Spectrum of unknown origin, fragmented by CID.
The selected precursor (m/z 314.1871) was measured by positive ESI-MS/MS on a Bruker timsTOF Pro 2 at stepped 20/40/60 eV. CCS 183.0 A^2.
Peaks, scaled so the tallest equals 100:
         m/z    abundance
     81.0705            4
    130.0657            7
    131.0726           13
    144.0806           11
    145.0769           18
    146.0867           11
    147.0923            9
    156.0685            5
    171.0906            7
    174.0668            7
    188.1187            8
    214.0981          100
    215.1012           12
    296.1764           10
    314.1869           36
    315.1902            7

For [M+H]+ the neutral molecule weighs 314.1871 - 1.0073 = 313.1798.
At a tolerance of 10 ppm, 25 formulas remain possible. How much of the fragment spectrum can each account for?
C9H25FN7O2P +2.2 ppm, 83%
C18H23N3O2 +2.5 ppm, 84%
C8H21F2N9O2 +3.8 ppm, 82%
C13H24ClN7 +5.3 ppm, 63%
C11H20FN9O +7.5 ppm, 81%
Result: C18H23N3O2 (+2.5 ppm, RDBE 9). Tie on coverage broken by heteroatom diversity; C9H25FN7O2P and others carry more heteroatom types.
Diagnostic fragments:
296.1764 C18H22N3O+, loss of water (H2O)
214.0981 C12H12N3O+, loss of C6H12O
188.1187 C11H14N3+, loss of C7H10O2
174.0668 C9H8N3O+, loss of C9H16O
171.0906 C11H11N2+, loss of C7H13NO2
156.0685 C10H8N2+, loss of C8H16NO2
81.0705 C6H9+, loss of C12H15N3O2
Identified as Cc1ccc(-n2nc(NC(=O)C(C)(O)C3CCC3)cc2C)cc1 (molecular formula C18H23N3O2).
Be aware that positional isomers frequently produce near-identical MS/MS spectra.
